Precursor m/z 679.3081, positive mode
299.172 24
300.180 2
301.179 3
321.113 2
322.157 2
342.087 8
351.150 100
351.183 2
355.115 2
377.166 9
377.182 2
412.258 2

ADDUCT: [2M+Na]+
FORMULA: C16H22F2N2O3
INSTRUMENT: Bruker timsTOF Pro 2
COLLISION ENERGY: 20 eV
CCS: 255.1
